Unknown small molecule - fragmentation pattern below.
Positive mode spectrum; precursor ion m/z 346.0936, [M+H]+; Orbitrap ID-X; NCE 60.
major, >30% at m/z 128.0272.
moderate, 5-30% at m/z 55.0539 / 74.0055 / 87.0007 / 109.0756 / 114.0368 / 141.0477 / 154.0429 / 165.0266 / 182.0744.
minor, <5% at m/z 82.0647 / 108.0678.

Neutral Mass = 345.0871
Precursor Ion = C13H15F3N5OS+
Fragments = 182.0744 C8H12N3S+, 128.0272 C4H6N3S+, 109.0756 C6H9N2+, 87.0007 C2H3N2S+, 55.0539 C4H7+
Formula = C13H14F3N5OS
Rdbe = 8
Groups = aniline nitrogen, piperidine, pyrimidine, trifluoromethyl
Smiles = Cc1nsc(N2CCC(Oc3nccc(C(F)(F)F)n3)CC2)n1
